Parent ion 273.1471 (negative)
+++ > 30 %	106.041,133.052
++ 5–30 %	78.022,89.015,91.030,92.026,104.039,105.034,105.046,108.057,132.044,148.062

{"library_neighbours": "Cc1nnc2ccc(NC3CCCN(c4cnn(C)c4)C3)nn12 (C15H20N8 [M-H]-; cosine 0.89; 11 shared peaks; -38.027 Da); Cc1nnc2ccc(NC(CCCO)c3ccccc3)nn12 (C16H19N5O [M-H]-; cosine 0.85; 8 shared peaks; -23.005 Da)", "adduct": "[M-H]-", "formula": "C13H18N6O", "precursor_ion": "C13H17N6O-", "fragments": "148.062 C6H6N5-; 133.052 C6H5N4-; 105.046 C6H5N2-; 91.030 C5H3N2-", "name": "1-[3-({3-methyl-[1,2,4]triazolo[4,3-b]pyridazin-6-yl}amino)pyrrolidin-1-yl]propan-1-one", "smiles": "CCC(=O)N1CCC(Nc2ccc3nnc(C)n3n2)C1", "instrument": "Bruker timsTOF Pro 2", "collision_energy": "60 eV", "ccs": "168.9"}
